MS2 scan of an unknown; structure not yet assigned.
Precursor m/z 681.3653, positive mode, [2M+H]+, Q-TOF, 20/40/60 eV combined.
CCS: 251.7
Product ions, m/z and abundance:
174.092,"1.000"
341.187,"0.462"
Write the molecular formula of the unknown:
C20H24N2O3
Suggested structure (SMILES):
COc1cc(CNCc2ccc(N3CCCC3=O)cc2)cc(OC)c1
